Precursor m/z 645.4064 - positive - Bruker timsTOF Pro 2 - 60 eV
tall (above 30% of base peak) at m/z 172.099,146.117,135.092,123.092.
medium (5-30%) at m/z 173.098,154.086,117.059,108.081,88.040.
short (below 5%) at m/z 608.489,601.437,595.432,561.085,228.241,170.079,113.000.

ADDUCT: [2M+H]+
FORMULA: C16H26N4O3
FRAGMENTS: 172.099 C8H14NO3+; 135.092 C8H11N2+; 123.092 C7H11N2+
SMILES: COC1CN(C(=O)NCc2c(C3CC3)cnn2C)C(C)(CO)C1
